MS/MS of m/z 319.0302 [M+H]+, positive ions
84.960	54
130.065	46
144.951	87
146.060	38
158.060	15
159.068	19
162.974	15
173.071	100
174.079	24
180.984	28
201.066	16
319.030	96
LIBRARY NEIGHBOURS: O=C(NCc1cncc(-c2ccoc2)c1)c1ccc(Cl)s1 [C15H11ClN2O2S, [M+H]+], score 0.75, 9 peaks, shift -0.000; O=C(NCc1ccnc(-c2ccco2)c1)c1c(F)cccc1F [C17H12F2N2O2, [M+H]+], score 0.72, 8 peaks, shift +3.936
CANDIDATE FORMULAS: C15H11ClN2O2S (-0.2 ppm), C14H11N2O3PS (+0.4 ppm), C11HF3N8O (+1.2 ppm), C10H8F2N4O4S (-1.6 ppm), C10H11ClF4N2OS (+3.9 ppm); 45 CHNOPSFCl formulas within 5 ppm
FORMULA: C15H11ClN2O2S
SMILES: O=C(NCc1ccnc(-c2ccco2)c1)c1ccc(Cl)s1
INSTRUMENT: Orbitrap ID-X
COLLISION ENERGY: NCE 45%
